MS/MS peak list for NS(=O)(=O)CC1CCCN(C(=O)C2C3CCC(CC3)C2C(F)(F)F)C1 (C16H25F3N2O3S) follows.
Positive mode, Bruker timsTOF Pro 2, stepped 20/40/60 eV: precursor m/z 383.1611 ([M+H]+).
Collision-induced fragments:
95.0299 [3%], 98.0972 [7%], 109.0456 [3%], 115.0361 [19%], 135.0425 [74%],
137.0767 [7%], 157.0831 [8%], 162.0593 [11%], 177.0894 [57%], 179.0856 [51%],
302.1737 [3%], 366.1354 [9%], 383.1620 [100%]
